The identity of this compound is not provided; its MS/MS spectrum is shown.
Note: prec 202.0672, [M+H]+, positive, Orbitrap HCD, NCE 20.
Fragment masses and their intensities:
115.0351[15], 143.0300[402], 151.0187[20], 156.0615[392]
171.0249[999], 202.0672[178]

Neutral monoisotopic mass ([M+H]+): 202.0672 - 1.0073 = 201.0599 Da
The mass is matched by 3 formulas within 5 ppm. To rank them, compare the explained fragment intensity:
C9H9F2NO2 -1.1 ppm, 99%
C4H10ClF2N5 +3.2 ppm, 0%
C12H8FNO +4.6 ppm, 0%
m/z 156.0615 is explained by C9H9F2NO2 as C8H8F2N+; no subformula of C4H10ClF2N5 matches it.
C9H9F2NO2 explains the most fragment signal, so it is taken as the formula (-1.1 ppm, 5 rings plus double bonds).
Formulas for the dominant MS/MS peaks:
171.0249 C8H5F2O2+, loss of methylamine (CH5N)
156.0615 C8H8F2N+, loss of formic acid (or H2O + CO) (CH2O2)
143.0300 C7H5F2O+, loss of C2H5NO
Cleaved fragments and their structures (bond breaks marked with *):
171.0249 *C(C(=O)O)c1ccc(F)cc1F
156.0615 *C(NC)c1ccc(F)cc1F
These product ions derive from CNC(C(=O)O)c1ccc(F)cc1F, molecular formula C9H9F2NO2.
